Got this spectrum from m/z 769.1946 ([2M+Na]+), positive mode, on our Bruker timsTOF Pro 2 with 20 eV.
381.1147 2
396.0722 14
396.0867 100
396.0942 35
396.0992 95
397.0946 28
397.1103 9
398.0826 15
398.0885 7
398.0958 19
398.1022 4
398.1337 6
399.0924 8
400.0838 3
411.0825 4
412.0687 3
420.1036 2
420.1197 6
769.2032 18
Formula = C17H19N5OS2
